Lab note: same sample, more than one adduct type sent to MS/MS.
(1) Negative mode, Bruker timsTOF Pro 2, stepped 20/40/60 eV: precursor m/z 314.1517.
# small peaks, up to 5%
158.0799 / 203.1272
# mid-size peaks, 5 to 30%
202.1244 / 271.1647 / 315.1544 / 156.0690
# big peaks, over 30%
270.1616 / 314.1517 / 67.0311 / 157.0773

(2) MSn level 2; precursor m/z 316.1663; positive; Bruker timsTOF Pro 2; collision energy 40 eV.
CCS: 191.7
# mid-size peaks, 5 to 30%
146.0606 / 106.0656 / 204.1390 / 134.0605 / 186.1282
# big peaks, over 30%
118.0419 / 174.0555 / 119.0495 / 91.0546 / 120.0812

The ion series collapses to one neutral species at 315.1590 from 314.1517 as [M-H]-; 315.1590 from 316.1663 as [M+H]+.
Best-fit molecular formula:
C17H21N3O3
Main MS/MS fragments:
from the [M-H]- precursor, 270.1616 C16H20N3O-, 202.1244 C13H16NO-, 157.0773 C10H9N2-, 156.0690 C10H8N2-, 67.0311 C3H3N2-
Structure, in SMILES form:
c1cc(C(=O)NC(CC(C)C)C(=O)O)ccc1Cn1ccnc1
